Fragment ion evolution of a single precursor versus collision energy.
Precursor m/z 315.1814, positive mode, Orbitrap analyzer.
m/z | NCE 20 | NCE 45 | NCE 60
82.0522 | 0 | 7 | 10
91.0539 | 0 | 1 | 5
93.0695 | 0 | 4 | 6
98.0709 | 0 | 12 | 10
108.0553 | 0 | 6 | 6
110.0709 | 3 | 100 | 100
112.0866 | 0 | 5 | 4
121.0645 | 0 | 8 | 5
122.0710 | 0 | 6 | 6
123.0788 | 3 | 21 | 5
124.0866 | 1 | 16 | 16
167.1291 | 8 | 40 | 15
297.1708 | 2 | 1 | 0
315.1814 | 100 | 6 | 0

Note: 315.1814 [C17H23N4O2+] is the top peak at low CE, replaced by 110.0709 [C5H8N3+] once the energy is high.
- Give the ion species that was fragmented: [M+H]+
- Top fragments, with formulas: 167.1291 C8H15N4+, 124.0866 C6H10N3+, 123.0788 C6H9N3+, 110.0709 C5H8N3+, 98.0709 C4H8N3+
- Provide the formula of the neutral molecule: C17H22N4O2
- Which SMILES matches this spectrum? Cc1ccc(OCC(=O)N2CCN(c3nccn3C)CC2)cc1
